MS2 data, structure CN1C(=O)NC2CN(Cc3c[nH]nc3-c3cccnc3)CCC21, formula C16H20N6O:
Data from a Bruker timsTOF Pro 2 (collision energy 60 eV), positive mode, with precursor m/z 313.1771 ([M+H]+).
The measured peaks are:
mz,intensity,formula
77.0393,522,C6H5+
78.0345,162,C5H4N+
82.0658,285,C5H8N+
103.0546,535,
104.0511,232,C7H6N+
114.0341,104,
118.0530,831,C7H6N2+
125.0713,183,C6H9N2O+
128.0501,149,
130.0656,824,
131.0609,999,
141.0452,234,C9H5N2+
142.0523,138,C9H6N2+
156.1136,115,C7H14N3O+
157.0638,157,
158.0714,279,C9H8N3+
Ion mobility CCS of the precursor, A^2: 167.2
